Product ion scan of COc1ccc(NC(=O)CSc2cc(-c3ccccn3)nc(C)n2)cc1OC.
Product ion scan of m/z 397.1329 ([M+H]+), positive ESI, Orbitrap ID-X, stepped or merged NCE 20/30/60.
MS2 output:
s (>30%) | 175.0324; 244.0538
m (5-30%) | 117.0572; 216.0590; 397.1328
w (<5%) | 157.0756; 170.0713; 188.0402
